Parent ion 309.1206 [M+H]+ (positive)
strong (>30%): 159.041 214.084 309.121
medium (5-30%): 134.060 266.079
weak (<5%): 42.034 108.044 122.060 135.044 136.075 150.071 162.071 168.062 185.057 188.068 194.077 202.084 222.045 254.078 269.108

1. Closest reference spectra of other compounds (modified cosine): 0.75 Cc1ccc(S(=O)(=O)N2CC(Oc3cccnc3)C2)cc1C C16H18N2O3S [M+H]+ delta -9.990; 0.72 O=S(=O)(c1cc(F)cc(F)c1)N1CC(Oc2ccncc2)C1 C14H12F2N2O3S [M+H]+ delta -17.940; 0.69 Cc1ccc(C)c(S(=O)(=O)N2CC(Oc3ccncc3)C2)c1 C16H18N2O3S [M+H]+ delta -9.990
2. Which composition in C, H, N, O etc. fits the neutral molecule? C16H15F3N2O
3. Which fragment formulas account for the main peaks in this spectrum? 269.108 C16H14FN2O+; 214.084 C11H11F3N+; 194.077 C11H10F2N+; 159.041 C8H6F3+; 134.060 C8H8NO+
4. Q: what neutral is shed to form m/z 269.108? F2H2
5. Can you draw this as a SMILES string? FC(F)(F)c1ccccc1CN1CC(Oc2ccncc2)C1
6. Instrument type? Orbitrap ID-X
7. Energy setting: NCE 20%
